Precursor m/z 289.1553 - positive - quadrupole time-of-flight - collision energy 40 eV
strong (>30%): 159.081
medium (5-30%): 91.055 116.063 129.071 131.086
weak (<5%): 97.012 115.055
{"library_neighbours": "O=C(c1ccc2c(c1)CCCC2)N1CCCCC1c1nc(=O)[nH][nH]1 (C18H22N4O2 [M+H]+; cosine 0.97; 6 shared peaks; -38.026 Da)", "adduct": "[M+H]+", "neutral_mass": "288.1474", "formula": "C16H20N2O3", "rdbe": "8", "smiles": "C1CCCc2cc(C(=O)N3CCOC(C(N)=O)C3)ccc21"}
